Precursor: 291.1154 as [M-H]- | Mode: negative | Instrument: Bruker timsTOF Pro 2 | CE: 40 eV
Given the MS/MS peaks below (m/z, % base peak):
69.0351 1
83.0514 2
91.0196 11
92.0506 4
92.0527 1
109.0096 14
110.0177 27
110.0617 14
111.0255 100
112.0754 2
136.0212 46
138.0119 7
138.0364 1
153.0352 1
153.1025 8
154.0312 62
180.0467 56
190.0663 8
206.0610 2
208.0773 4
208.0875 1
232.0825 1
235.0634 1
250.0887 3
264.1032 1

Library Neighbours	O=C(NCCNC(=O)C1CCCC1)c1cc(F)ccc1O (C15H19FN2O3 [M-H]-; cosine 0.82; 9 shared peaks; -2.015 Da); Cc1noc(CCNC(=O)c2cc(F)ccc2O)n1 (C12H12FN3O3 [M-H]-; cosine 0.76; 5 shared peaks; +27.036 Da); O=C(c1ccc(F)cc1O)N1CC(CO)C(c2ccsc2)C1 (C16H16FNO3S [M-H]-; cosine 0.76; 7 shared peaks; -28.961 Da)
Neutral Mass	292.1223
Candidate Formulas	C15H17FN2O3 (+1.2 ppm), C10H20N4O4S (+7.4 ppm), C13H17ClN6 (+8.1 ppm), C15H17F5 (-8.1 ppm), C8H20N8S2 (-8.8 ppm); 30 CHNOPSFCl formulas within 10 ppm
Formula	C15H17FN2O3
Fragments	180.0467 C9H7FNO2-; 154.0312 C7H5FNO2-; 111.0255 C6H4FO-
Groups	amide; phenol; benzene ring; aryl fluoride
Smiles	Cc1noc(C)c1CC(C)NC(=O)c1ccc(F)cc1O
